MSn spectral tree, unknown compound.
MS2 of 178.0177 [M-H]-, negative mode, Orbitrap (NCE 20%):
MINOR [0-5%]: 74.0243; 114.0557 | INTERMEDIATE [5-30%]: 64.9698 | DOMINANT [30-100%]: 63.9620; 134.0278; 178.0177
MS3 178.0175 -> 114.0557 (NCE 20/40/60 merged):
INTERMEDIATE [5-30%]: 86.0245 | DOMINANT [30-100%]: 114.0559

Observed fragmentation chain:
C5H8NO4S- -(O2S)-> C5H8NO2-
Which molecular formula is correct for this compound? C5H9NO4S
Structure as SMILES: O=C(O)CN1CCCS1(=O)=O
